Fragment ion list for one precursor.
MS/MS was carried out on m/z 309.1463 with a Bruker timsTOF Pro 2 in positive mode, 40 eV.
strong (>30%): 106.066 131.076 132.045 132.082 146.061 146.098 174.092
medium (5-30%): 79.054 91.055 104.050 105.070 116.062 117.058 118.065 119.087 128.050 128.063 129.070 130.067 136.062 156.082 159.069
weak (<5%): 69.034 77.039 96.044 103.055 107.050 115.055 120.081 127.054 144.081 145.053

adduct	[M+H]+
formula	C16H16N6O
smiles	O=C(Nc1cccc(CNc2ncnc3[nH]ncc23)c1)C1CC1
name	N-{3-[({1H-pyrazolo[3,4-d]pyrimidin-4-yl}amino)methyl]phenyl}cyclopropanecarboxamide
